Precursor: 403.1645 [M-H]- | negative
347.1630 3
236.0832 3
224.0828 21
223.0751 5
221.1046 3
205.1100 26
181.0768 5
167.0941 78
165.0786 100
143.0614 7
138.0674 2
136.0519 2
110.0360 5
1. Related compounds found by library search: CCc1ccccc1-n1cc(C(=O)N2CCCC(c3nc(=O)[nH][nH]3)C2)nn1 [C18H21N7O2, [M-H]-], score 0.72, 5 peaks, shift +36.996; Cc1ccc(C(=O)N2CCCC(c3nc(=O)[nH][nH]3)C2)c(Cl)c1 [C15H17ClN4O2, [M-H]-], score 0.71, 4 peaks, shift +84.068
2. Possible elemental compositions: C20H20N8O2 (+2.1 ppm), C10H26F2N10OS2 (+4.3 ppm), C21H29N2O2PS (+7.5 ppm), C12H28N4O11 (-9.1 ppm), C22H29FN2S2 (-9.5 ppm); 129 CHNOPSFCl formulas within 10 ppm
3. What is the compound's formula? C20H20N8O2
4. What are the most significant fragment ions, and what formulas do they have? 167.0941 C7H11N4O-, 165.0786 C7H9N4O-, 110.0360 C4H4N3O-
5. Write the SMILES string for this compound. Cc1c(C(=O)N2CCCC(c3nc(=O)[nH][nH]3)C2)nnn1-c1cccc2cccnc12
6. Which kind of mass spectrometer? Bruker timsTOF Pro 2
7. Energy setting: 40 eV
8. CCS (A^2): 194.9
